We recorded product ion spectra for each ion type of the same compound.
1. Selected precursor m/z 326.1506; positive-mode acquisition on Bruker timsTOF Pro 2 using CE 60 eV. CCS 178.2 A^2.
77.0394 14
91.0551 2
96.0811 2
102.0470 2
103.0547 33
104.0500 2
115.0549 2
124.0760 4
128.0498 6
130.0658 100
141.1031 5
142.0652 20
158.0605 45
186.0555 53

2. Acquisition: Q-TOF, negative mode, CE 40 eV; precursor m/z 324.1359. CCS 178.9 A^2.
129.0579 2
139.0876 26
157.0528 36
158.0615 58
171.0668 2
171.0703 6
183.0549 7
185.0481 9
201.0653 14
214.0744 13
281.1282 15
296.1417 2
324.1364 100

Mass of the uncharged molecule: 325.1433 from 326.1506 as [M+H]+, 325.1432 from 324.1359 as [M-H]-.
State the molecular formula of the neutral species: C18H19N3O3. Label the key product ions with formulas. from the [M-H]- precursor, 281.1282 C17H17N2O2-; 201.0653 C11H9N2O2-; 158.0615 C10H8NO-; 157.0528 C10H7NO-; 139.0876 C7H11N2O-. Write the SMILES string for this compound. Cc1cccc2c(O)c(C(=O)N3CCCC4C(=O)NCC43)cnc12.
